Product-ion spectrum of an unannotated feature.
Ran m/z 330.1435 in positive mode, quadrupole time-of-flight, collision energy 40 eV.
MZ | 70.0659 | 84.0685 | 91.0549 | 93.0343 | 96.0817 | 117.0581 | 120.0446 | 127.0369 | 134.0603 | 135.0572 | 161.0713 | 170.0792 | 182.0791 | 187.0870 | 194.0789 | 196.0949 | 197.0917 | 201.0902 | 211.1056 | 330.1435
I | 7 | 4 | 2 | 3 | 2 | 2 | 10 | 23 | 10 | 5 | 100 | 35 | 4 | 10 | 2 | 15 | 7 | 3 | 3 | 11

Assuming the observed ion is [M+H]+, M is 330.1435 - 1.0073 = 329.1362 Da.
Of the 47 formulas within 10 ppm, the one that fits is C15H18F3N3O2 (+3.4 ppm, RDBE 7).
Assign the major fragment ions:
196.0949 C8H13F3NO+, loss of C7H6N2O
187.0870 C11H11N2O+, loss of C4H8F3NO
182.0791 C7H11F3NO+, loss of C8H8N2O
170.0792 C6H11F3NO+, loss of C9H8N2O
161.0713 C9H9N2O+, loss of C6H10F3NO
127.0369 C4H6F3O+, loss of C11H13N3O
120.0446 C7H6NO+, loss of C8H13F3N2O
84.0685 C4H8N2+, loss of C11H11F3NO2
70.0659 C4H8N+, loss of C11H11F3N2O2
Interpreted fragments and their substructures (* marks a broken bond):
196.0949 *CCN(CC*)CCOCC(F)(F)F
187.0870 *CCN(CC*)c1nc2ccccc2o1
127.0369 *CCOCC(F)(F)F
120.0446 *c1nc2ccccc2o1
Top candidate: 2-{4-[2-(2,2,2-trifluoroethoxy)ethyl]piperazin-1-yl}-1,3-benzoxazole, C15H18F3N3O2, SMILES FC(F)(F)COCCN1CCN(c2nc3ccccc3o2)CC1
